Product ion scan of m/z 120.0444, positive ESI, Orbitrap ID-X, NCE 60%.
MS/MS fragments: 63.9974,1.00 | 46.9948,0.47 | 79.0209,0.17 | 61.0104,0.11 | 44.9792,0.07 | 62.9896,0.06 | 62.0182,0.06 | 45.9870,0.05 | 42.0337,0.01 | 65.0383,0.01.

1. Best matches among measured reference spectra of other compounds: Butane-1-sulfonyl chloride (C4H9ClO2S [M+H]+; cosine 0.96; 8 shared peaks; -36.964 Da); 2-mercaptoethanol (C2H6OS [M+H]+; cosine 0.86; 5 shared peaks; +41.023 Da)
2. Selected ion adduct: [M+H-2H2O]+
3. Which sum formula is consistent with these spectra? C7H9NO3
4. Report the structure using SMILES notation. CCc1onc(C)c1C(=O)O
